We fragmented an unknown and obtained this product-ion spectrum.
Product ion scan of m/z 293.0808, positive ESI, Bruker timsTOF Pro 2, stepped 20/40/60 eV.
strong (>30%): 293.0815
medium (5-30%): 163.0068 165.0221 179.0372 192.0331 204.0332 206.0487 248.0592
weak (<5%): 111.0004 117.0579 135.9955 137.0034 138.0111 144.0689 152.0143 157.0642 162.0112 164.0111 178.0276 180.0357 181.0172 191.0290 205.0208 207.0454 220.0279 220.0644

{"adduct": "[M+H]+", "neutral_losses": "CH3NO (formamide (or NH3 + CO)) to 248.0592", "formula": "C13H13ClN4O2", "rdbe": "9", "smiles": "NC(=O)C1CN(c2ncnc3cc(Cl)ccc23)CCO1"}
